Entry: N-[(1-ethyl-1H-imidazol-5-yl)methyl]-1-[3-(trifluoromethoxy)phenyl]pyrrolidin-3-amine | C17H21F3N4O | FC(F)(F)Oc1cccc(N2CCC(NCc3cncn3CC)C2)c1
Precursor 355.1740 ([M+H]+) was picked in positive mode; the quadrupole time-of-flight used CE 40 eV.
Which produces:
69.045 [20%] C3H5N2+
81.045 [14%] C4H5N2+
82.053 [2%] C4H6N2+
82.065 [4%] C5H8N+
97.077 [100%] C5H9N2+
109.077 [81%]
228.064 [10%] C11H9F3NO+
230.079 [6%] C11H11F3NO+
247.106 [3%] C11H14F3N2O+
355.174 [8%] C17H22F3N4O+
CCS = 171.0
